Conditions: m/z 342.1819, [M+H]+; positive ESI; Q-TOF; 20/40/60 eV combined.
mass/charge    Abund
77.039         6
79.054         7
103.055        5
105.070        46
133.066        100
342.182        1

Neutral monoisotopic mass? 341.1739. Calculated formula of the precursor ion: C19H24N3O3+. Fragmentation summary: 133.066 C9H9O+; 105.070 C8H9+; 103.055 C8H7+; 77.039 C6H5+. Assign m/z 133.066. C9H9O+. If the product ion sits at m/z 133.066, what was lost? C10H15N3O2. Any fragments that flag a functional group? 77.039 = phenyl. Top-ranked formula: C19H23N3O3. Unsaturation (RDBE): 10. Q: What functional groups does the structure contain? amide; benzene ring; piperidine. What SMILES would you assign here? Cc1cc(C(=O)N2CCCC(NC(=O)c3c(C)cccc3C)C2)on1.
